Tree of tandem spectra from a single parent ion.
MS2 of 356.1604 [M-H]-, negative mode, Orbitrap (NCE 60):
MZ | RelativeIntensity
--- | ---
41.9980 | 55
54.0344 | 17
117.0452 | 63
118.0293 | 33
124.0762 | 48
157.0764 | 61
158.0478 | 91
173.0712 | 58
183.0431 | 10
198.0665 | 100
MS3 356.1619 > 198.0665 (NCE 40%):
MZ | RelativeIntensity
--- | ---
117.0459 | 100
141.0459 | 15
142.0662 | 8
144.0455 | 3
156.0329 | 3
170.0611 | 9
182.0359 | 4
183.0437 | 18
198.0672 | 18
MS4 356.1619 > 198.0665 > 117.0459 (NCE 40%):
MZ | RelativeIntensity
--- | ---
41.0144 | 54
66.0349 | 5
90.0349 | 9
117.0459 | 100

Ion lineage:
C19H22N3O4- -(C8H14O3)-> C11H8N3O-
Question: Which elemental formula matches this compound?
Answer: C19H23N3O4
Question: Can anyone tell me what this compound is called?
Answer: 4-[3-(2-methoxyphenyl)-1-methyl-1H-pyrazole-4-amido]cyclohexane-1-carboxylic acid
Question: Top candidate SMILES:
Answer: COc1ccccc1-c1nn(C)cc1C(=O)NC1CCC(C(=O)O)CC1
